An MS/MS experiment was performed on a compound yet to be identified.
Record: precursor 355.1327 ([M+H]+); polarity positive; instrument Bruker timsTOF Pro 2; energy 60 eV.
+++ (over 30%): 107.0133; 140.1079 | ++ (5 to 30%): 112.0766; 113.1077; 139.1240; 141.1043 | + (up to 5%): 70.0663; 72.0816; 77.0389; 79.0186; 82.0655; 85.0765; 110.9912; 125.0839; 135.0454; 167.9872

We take [M+H]+, so the intact neutral weighs 355.1327 - 1.0073 = 354.1254 Da.
Got 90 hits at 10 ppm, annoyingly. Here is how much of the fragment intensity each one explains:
C16H22N2O5S +1.4 ppm, 100%
C17H18N6OS -2.4 ppm, 100%
C12H21F2N4O4P -4.0 ppm, 100%
Fragment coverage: C16H22N2O5S equals C17H18N6OS. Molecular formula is C16H22N2O5S (+1.4 ppm, RDBE 7).
Reading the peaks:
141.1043 C7H13N2O+, loss of C9H10O4S
140.1079 C8H14NO+, loss of C8H9NO4S
139.1240 C8H15N2+, loss of C8H8O5S
135.0454 C8H7O2+, loss of C8H16N2O3S
113.1077 C6H13N2+, loss of C10H10O5S
112.0766 C6H10NO+, loss of C10H13NO4S
110.9912 C5H3OS+, loss of C11H20N2O4
107.0133 C6H3O2+, loss of C10H20N2O3S
79.0186 C5H3O+, loss of C11H20N2O4S
Fragments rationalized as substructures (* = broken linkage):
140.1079 *CCN(CC)C(=O)C(*)(C)C
135.0454 *c1cccc2c1OCCO2
112.0766 *N(CC)C(=O)C(*)(C)C
Result: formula C16H22N2O5S, SMILES CCN1CCN(S(=O)(=O)c2cccc3c2OCCO3)C(C)(C)C1=O
